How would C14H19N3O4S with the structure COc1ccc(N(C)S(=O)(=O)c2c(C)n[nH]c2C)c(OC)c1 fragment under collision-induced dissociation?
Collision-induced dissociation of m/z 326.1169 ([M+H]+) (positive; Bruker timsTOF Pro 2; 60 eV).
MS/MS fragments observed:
Less abundant (5-30%) at m/z 152.071 [C8H10NO2+], 124.076 [C7H10NO+], 122.061 [C7H8NO+], 108.045, 96.069 [C5H8N2+].
Abundant (above 30% of base peak) at m/z 151.063 [C8H9NO2+], 150.056 [C8H8NO2+], 136.040.
Ion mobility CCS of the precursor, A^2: 171.9
